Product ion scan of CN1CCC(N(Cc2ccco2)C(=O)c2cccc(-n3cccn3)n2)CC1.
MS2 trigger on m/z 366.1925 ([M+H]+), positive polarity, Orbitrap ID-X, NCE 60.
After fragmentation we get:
81.0331 = 100 C5H5O+ / 96.0804 = 18 C6H10N+ / 53.0384 = 16 C4H5+ / 98.0960 = 13 C6H12N+ / 55.0540 = 8 C4H7+ / 70.0647 = 7 C4H8N+ / 162.0654 = 3 / 120.0550 = 3
